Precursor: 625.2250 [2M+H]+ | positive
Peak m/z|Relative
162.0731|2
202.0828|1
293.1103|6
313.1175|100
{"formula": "C15H15F3N2O2", "smiles": "C(F)(F)(F)c1ccccc1C1CC1NC(=O)C1CCC(=O)N1", "name": "(2R)-5-oxo-N-{2-[2-(trifluoromethyl)phenyl]cyclopropyl}pyrrolidine-2-carboxamide", "instrument": "Bruker timsTOF Pro 2", "collision_energy": "20 eV", "ccs": "229.8"}
